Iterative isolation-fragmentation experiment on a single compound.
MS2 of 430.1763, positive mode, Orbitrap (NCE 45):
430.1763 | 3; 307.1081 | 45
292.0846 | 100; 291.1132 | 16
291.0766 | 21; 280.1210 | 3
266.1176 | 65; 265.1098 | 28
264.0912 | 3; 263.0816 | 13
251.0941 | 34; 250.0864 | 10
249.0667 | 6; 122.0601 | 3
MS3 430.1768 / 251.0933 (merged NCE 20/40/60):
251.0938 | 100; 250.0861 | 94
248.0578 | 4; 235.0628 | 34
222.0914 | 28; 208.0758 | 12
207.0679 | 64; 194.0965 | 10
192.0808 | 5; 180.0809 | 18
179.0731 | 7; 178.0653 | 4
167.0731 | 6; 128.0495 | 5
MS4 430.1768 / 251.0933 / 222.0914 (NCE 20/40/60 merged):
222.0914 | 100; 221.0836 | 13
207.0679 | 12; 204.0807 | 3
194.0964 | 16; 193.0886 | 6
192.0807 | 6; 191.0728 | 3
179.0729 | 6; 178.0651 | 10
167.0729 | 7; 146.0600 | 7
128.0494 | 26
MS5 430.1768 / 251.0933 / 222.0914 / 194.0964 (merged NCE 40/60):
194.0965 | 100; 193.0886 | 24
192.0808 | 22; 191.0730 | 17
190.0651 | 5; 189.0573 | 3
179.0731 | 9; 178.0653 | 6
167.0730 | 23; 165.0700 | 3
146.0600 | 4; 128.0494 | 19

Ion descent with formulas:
C25H24N3O4+, minus C9H11N2O2 gives C16H13NO2+, minus CHO gives C15H12NO+, minus CO gives C14H12N+
Adduct: [M+H]+
Formula: C25H23N3O4
Smiles: COc1ccc(-c2cc(C(=O)NN=C(C)c3ccc(C)o3)c3ccccc3n2)c(OC)c1
